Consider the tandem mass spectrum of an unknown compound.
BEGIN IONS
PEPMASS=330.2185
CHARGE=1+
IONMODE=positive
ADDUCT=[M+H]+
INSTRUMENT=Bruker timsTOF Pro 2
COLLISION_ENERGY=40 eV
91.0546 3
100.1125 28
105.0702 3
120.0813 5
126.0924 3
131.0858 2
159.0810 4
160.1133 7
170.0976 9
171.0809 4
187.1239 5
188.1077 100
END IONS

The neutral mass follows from [M+H]+ as 330.2185 - 1.0073 = 329.2112 Da.
The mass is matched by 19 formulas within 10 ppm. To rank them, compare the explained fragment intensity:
C19H27N3O2 +2.7 ppm, 100%
C10H29FN7O2P +2.4 ppm, 90%
C9H25F2N9O2 +3.9 ppm, 86%
The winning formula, C19H27N3O2, shows a +2.7 ppm deviation and RDBE 8.
Major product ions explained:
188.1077 C12H14NO+, loss of C7H14N2O
187.1239 C12H15N2+, loss of C7H13NO2
171.0809 C12H11O+, loss of C7H17N3O
170.0976 C12H12N+, loss of C7H16N2O2
160.1133 C11H14N+, loss of C8H14N2O2
159.0810 C11H11O+, loss of C8H17N3O
120.0813 C8H10N+, loss of C11H18N2O2
105.0702 C8H9+, loss of C11H19N3O2
100.1125 C6H14N+, loss of C13H14N2O2
Parts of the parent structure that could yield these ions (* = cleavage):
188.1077 *C(CN1CCCC1=O)c1ccccc1
120.0813 *CC(N*)c1ccccc1
105.0702 *CC(*)c1ccccc1
100.1125 *N1CCCC(C)C1
Matched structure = 3-methyl-N-[2-(2-oxopyrrolidin-1-yl)-1-phenylethyl]piperidine-1-carboxamide, C19H27N3O2, CC1CCCN(C(=O)NC(CN2CCCC2=O)c2ccccc2)C1
